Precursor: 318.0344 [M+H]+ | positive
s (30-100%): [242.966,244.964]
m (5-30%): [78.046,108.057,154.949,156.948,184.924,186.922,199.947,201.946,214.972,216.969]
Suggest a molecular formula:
C12H16BrNO4
Give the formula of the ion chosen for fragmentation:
C12H17BrNO4+
Putative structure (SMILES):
COc1cc(C(=O)NCCCO)cc(OC)c1Br
Instrument:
Bruker timsTOF Pro 2
CE:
20/40/60 eV combined
CCS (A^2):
166.3
